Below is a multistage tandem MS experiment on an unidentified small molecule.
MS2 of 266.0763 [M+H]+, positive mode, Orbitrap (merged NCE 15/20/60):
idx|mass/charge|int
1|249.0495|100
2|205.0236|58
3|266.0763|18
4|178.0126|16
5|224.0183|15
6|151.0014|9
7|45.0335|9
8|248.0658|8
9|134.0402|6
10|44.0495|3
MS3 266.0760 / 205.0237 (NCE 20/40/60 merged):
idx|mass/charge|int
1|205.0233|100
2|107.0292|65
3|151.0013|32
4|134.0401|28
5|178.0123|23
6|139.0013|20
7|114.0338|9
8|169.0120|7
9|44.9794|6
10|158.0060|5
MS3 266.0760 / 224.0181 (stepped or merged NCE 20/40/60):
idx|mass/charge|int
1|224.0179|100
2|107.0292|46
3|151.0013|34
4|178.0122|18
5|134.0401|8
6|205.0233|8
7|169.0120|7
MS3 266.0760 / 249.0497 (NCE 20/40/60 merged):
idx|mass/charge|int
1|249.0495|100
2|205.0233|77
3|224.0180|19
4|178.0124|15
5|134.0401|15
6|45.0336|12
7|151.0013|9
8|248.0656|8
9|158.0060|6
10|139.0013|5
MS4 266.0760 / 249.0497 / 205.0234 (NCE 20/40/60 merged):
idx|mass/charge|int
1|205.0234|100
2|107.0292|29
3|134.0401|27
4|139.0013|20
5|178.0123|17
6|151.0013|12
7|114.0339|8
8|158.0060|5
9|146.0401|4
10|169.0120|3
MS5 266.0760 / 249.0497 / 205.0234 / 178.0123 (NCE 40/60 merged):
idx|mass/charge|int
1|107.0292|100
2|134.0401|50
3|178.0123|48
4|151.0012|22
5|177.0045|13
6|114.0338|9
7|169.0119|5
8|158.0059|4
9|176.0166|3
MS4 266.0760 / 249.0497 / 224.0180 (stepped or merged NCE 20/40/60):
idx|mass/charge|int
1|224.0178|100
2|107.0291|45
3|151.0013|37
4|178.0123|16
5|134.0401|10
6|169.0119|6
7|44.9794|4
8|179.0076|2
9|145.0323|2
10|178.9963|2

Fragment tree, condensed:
C12H13FN3OS+, minus C2H7NO gives C10H6FN2S+
C12H13FN3OS+, minus H3N gives C12H10FN2OS+, minus C2H4O gives C10H6FN2S+, minus CHN gives C9H5FNS+
FORMULA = C12H12FN3OS
CLASS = Organoheterocyclic compounds > Azoles > Thiazoles
SMILES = NCCNC(=O)c1ncsc1-c1cccc(F)c1
